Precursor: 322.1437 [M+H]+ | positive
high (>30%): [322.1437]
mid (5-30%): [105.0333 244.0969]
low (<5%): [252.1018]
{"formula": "C20H19NO3", "fragments": "252.1018 C16H14NO2+, 244.0969 C14H14NO3+, 105.0333 C7H5O+", "neutral_losses": "C6H6 (benzene) to 244.0969", "diagnostic_ions": "105.0333 = benzoyl", "class": "Organooxygen compounds", "smiles": "Cc1c(C(=O)c2ccccc2)oc2cc(NC(=O)C(C)C)ccc12", "instrument": "Orbitrap ID-X", "collision_energy": "NCE 20%"}
